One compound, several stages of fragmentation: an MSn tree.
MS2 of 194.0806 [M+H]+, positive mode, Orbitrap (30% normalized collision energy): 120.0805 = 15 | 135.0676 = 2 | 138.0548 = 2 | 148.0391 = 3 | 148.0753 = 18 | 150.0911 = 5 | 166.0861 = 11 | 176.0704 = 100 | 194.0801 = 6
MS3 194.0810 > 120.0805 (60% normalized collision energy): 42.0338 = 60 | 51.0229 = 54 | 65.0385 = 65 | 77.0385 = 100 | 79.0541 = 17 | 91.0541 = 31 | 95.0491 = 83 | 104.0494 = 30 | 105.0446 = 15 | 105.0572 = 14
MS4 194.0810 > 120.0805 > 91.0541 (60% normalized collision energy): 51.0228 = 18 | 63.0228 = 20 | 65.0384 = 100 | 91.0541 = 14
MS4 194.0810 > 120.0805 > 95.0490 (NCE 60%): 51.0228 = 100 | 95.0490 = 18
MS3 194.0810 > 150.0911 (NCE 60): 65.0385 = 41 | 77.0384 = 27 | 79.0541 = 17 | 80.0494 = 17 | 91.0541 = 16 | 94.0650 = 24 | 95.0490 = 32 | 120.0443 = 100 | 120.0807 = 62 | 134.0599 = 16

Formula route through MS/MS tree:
C10H12NO3+ -(C2H2O3)-> C8H10N+ -(CH3N)-> C7H7+
C10H12NO3+ -(CO2)-> C9H12NO+
1. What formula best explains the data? C10H11NO3
2. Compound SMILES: CN1CCOc2c(C(=O)O)cccc21
